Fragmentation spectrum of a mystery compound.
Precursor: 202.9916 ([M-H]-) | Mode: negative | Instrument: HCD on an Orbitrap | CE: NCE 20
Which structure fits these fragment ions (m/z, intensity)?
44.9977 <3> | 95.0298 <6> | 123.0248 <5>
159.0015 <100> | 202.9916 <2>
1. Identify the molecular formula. C8H6ClFO3
2. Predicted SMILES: C(O)(C(=O)O)c1ccc(Cl)cc1F
